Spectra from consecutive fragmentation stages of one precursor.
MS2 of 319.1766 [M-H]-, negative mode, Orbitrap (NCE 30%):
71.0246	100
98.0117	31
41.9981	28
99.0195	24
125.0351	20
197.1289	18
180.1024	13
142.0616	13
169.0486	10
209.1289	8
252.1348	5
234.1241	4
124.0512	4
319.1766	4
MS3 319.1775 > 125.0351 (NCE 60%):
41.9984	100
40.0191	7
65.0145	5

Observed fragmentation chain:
C16H23N4O3- -(C11H18N2O)-> C5H5N2O2-
Question: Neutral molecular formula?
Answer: C16H24N4O3
Question: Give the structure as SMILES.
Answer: CC(NC(=O)C1CCCCC1)C(=O)NCc1nc(C2CC2)no1
